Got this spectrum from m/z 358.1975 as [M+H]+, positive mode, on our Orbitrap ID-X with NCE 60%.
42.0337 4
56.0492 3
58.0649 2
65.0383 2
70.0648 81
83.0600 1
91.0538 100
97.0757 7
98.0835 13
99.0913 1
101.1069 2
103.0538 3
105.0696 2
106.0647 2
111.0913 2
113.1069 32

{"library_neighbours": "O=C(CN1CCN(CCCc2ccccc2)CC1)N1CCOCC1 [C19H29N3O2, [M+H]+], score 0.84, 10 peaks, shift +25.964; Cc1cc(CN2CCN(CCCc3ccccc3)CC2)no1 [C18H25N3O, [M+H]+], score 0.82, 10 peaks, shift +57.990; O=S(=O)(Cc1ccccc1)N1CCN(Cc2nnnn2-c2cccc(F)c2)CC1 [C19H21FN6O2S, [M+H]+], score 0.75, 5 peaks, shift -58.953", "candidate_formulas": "C13H28FN3O7 (-2.5 ppm), C17H23N7O2 (-3.1 ppm), C15H22F3N7 (+3.8 ppm); 23 CHNOPSFCl formulas within 5 ppm", "formula": "C17H23N7O2", "diagnostic_ions": "91.0538 = benzyl/tropylium", "smiles": "n1nc(C(N)=O)c(NC(=O)CN2CCN(C)CC2)n1Cc1ccccc1"}
